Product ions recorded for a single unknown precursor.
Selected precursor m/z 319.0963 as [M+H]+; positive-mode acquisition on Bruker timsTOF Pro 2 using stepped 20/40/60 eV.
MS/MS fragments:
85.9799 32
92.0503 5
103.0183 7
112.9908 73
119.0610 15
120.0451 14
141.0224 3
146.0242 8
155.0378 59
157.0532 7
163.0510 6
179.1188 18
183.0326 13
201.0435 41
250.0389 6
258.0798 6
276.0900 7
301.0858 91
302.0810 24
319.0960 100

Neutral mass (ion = [M+H]+): 319.0963 - 1.0073 = 318.0890 Da.
Accurate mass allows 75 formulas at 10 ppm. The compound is C15H15ClN4O2 (+2.1 ppm, 10 rings plus double bonds).
Annotated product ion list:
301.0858 C15H14ClN4O+, loss of water (H2O)
183.0326 C8H8ClN2O+, loss of C7H8N2O
155.0378 C7H8ClN2+, loss of C8H8N2O2
146.0242 C8H4NO2+, loss of C7H12ClN3
120.0451 C7H6NO+, loss of C8H10ClN3O
119.0610 C7H7N2+, loss of C8H9ClN2O2
112.9908 C4H2ClN2+, loss of C11H14N2O2
Fragment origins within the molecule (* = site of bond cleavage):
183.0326 *C(=O)c1nc(C(C)C)ncc1Cl
155.0378 *c1nc(C(C)C)ncc1Cl
146.0242 *C(=O)Nc1ccc(C(*)=O)cc1
120.0451 *c1ccc(C(N)=O)cc1
Confirmed: c1nc(C(C)C)nc(C(=O)Nc2ccc(C(N)=O)cc2)c1Cl (C15H15ClN4O2).
